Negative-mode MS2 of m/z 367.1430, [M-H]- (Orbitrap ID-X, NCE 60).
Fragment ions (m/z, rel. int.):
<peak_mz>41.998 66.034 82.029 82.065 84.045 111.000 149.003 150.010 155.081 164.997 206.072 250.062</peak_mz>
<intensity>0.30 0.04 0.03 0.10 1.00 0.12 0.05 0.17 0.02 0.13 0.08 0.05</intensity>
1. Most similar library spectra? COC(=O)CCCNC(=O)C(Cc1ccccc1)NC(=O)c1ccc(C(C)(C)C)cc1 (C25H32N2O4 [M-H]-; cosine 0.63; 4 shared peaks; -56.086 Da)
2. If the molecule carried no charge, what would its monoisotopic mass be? 368.1503
3. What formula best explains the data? C18H25ClN2O4
4. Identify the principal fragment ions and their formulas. 41.998 CNO-
5. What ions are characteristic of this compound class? 41.998 = cyanate
6. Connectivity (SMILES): COC(=O)CCCNC(=O)C(CC(C)C)NC(=O)c1ccc(Cl)cc1
